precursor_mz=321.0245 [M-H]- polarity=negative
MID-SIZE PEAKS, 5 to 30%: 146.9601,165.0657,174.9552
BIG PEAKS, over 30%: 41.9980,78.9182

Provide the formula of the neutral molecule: C14H15BrN2O2
Major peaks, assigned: 41.9980 CNO-
What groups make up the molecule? amide, alcohol, benzene ring, aryl bromide
Inferred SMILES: Cn1cccc1C(O)CNC(=O)c1ccccc1Br
Which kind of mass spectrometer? Orbitrap ID-X
CE: 30% (normalized)
